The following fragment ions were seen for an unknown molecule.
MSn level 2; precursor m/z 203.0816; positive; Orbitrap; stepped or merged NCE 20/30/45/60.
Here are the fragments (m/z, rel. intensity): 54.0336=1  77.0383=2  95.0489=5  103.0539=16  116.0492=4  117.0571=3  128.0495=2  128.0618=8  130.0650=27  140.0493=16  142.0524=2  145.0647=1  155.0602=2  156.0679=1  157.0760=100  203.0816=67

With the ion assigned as [M+H]+, the free molecule has mass 203.0816 - 1.0073 = 202.0743.
There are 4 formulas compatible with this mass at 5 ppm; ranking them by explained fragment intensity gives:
C11H10N2O2 +0.5 ppm, 100%
C6H11ClN6 +4.7 ppm, 2%
C8H14ClF3 +3.5 ppm, 0%
C6H13F3N2S -4.1 ppm, 0%
C6H11ClN6 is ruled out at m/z 157.0760, a fragment that C11H10N2O2 explains as C10H9N2+.
Given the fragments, C11H10N2O2 is the most plausible formula (+0.5 ppm; RDBE 8).
Consistent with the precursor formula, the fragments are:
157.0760 C10H9N2+, loss of formic acid (or H2O + CO) (CH2O2)
140.0493 C10H6N+, loss of CH5NO2
Q: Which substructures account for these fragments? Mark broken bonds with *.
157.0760 *Cc1cn[nH]c1-c1ccccc1
Thus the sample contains 3-(Phenyl)-1H-pyrazole-4-acetic acid (C11H10N2O2), drawn as O=C(O)Cc1cn[nH]c1-c1ccccc1.
